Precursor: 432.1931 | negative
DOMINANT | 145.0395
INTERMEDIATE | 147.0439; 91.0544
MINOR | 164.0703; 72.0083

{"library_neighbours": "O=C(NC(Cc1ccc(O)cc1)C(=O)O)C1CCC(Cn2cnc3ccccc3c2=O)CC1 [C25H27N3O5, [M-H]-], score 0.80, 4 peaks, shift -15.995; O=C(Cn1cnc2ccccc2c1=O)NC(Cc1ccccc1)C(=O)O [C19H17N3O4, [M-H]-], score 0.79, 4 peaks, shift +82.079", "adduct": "[M-H]-", "neutral_mass": "433.2002", "formula": "C25H27N3O4", "smiles": "O=C(NC(Cc1ccccc1)C(=O)O)C1CCC(Cn2cnc3ccccc3c2=O)CC1", "name": "N-()trans-4-)(4-oxoquinazolin-3(4H)-yl)methyl(cyclohexylcarbonyl)-L-phenylalanine", "instrument": "Orbitrap ID-X", "collision_energy": "NCE 60"}
